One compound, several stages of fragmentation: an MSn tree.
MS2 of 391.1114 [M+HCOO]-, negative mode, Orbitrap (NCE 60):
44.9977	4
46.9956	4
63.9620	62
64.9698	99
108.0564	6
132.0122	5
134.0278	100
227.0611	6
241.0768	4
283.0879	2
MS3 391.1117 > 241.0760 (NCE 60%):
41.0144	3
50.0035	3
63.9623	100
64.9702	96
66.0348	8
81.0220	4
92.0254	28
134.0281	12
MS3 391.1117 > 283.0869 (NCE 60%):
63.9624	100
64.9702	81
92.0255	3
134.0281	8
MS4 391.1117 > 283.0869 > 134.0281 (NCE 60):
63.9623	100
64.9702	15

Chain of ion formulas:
C14H23N4O5S2- -(C5H10O3S)-> C9H13N4O2S-
C14H23N4O5S2- -(C3H8O2S)-> C11H15N4O3S- -(C7H7N3O)-> C4H8NO2S-
Neutral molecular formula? C13H22N4O3S2
Elucidated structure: CSCC(C)(O)CNc1ccc(S(=O)(=O)NCC2CC2)nn1
